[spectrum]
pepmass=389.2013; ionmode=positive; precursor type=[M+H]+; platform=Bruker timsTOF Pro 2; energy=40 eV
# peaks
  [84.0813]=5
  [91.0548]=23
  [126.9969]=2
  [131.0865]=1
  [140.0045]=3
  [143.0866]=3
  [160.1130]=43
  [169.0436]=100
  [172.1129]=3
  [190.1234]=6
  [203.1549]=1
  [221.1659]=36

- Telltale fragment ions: 91.0548 = benzyl/tropylium
- Best-fit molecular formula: C20H28N4O2S
- SMILES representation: CCCc1cnc(NC(=O)N(C)CC2(O)CCN(Cc3ccccc3)C2)s1
- Putative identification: 1-[(1-benzyl-3-hydroxypyrrolidin-3-yl)methyl]-1-methyl-3-(5-propyl-1,3-thiazol-2-yl)urea
